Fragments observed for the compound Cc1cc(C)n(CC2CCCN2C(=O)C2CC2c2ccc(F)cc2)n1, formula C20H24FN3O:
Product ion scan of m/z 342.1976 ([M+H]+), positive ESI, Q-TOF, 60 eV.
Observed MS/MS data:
Major (30-100%): 84.0808 [C5H10N+]	115.0545 [C9H7+]	135.0610 [C9H8F+]	145.0454 [C10H6F+]
Moderate (5-30%): 109.0451 [C7H6F+]	125.0390 [C10H5+]	133.0453 [C9H6F+]	163.0559 [C10H8FO+]
Ion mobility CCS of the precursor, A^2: 188.1
